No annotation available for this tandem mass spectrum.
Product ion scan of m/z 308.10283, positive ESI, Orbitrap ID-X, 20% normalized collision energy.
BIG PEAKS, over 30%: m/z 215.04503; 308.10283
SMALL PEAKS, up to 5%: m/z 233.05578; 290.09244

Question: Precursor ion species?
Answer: [M+H]+
Question: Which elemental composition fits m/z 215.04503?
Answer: C11H7N2O3+
Question: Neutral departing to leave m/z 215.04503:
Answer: C6H7N
Question: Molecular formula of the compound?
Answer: C17H13N3O3
Question: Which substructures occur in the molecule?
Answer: amide, benzene ring, pyridine
Question: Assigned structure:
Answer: Nc1nc2cc3c(cc2cc1C(=O)Nc1ccccc1)OCO3
